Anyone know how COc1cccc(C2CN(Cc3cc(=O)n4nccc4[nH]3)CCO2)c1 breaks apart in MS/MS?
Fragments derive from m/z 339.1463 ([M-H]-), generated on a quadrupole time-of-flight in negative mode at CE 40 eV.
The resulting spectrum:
```text
118.030=0.09
147.044=1.00 (C9H7O2-)
149.060=0.07 (C9H9O2-)
173.047=0.07 (C8H5N4O-)
175.063=0.09 (C8H7N4O-)
189.078=0.09 (C9H9N4O-)
203.094=0.10 (C10H11N4O-)
339.146=0.45 (C18H19N4O3-)
```
CCS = 181.9
